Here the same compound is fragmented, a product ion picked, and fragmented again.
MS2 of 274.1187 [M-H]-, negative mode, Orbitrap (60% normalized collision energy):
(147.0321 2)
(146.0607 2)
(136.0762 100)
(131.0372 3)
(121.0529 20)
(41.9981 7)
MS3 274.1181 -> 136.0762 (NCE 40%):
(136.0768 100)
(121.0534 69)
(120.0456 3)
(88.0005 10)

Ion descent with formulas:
C14H16N3O3- -(C6H6N2O2)-> C8H10NO-
What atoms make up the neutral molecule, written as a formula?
C14H17N3O3
Proposed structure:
CCc1ccc(O)c(NC(=O)CCc2nc(C)no2)c1
